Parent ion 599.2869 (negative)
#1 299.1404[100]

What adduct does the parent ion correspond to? [2M-H]-
Theoretical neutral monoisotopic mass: 300.1474
What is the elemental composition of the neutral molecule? C17H20N2O3
MS2 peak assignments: 299.1404 C17H19N2O3-
MS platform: Bruker timsTOF Pro 2
CE: 20 eV
Collision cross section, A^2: 243.2
